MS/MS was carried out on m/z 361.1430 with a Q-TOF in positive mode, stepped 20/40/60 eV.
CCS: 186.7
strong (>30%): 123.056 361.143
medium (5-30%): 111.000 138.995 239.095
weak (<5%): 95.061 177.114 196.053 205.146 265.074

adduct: [M+H]+
formula: C18H21ClN4O2
smiles: n1[nH]c(C)c(C)c1C(=O)N1CCCN(C(=O)c2cccc(Cl)c2)CC1
name: 1-(3-chlorobenzoyl)-4-(4,5-dimethyl-1H-pyrazole-3-carbonyl)-1,4-diazepane
